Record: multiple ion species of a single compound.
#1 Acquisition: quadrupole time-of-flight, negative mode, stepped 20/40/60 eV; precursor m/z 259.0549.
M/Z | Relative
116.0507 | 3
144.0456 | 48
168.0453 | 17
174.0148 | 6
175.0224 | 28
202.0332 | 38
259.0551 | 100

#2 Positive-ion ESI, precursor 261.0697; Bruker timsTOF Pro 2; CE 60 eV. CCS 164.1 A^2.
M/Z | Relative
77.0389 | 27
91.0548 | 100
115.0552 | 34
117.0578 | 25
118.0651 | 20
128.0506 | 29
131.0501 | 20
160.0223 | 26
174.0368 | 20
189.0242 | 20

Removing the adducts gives 260.0622 from 259.0549 as [M-H]-; 260.0624 from 261.0697 as [M+H]+.
{"formula": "C13H12N2O2S", "fragments": "from the [M-H]- precursor, 202.0332 C11H8NOS-", "name": "2-[2-(3-hydroxyphenyl)ethenyl]-N-methyl-1,3-thiazole-5-carboxamide", "smiles": "Oc1cccc(C=Cc2ncc(C(=O)NC)s2)c1"}
